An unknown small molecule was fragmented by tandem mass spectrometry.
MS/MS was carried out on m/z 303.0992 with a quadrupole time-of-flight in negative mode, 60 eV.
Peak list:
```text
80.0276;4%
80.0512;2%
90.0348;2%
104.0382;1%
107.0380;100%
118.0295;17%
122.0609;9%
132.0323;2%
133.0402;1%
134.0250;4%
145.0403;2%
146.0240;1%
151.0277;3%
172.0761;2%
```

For [M-H]- the neutral molecule weighs 303.0992 + 1.0073 = 304.1065.
formula_candidates=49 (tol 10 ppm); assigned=C15H16N2O5; error=+1.8 ppm; rdbe=9
MS2 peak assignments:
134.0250 C7H4NO2-, loss of C8H11NO3
122.0609 C7H8NO-, loss of C8H7NO4
118.0295 C7H4NO-, loss of C8H11NO4
107.0380 C6H5NO-, loss of C9H10NO4
80.0276 C5H4O-, loss of C10H11N2O4
Each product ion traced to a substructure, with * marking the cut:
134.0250 *Nc1ccc(C(=O)O)c(*)c1
122.0609 *Nc1ccc(*)c(OC)c1
118.0295 *Nc1ccc(*)c(OC)c1
Final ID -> COc1cc(NC(=O)c2ncoc2C(C)C)ccc1C(=O)O | C15H16N2O5
